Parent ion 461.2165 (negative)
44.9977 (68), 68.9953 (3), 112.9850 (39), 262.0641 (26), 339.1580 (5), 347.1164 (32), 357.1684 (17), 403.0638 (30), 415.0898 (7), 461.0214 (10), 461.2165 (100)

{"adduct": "[M+HCOO]-", "formula": "C24H32O6", "fragments": "357.1684 C21H25O5-, 339.1580 C21H23O4-", "name": "Desonide", "smiles": "CC1(C)OC2CC3C4CCC5=CC(=O)C=CC5(C)C4C(O)CC3(C)C2(C(=O)CO)O1", "instrument": "Orbitrap ID-X", "collision_energy": "NCE 15%"}
